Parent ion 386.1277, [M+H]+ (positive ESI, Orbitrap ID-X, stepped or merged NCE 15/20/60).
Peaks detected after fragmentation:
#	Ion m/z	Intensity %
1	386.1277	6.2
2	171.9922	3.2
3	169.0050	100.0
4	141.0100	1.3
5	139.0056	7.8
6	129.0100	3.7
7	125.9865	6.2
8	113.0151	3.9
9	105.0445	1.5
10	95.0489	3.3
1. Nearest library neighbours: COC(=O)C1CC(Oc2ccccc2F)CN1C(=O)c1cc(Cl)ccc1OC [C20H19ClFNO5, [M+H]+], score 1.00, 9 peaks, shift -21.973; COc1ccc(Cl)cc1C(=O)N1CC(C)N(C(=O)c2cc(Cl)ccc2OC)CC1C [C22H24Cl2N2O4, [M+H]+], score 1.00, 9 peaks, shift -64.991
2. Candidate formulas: C21H15F4N3 (+0.6 ppm), C16H21F2N5S2 (-0.6 ppm), C20H20ClN3O3 (+2.9 ppm), C13H14F3N9O2 (-4.8 ppm); 60 CHNOPSFCl formulas within 5 ppm
3. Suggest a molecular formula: C20H20ClN3O3
4. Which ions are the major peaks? 169.0050 C8H6ClO2+, 129.0100 C6H6ClO+, 125.9865 C6H3ClO+, 113.0151 C6H6Cl+
5. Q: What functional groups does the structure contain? amide; methoxy; benzene ring; aryl chloride
6. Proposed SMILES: CC(C)N(Cc1nc(-c2ccccc2)no1)C(=O)c1cc(Cl)ccc1OC
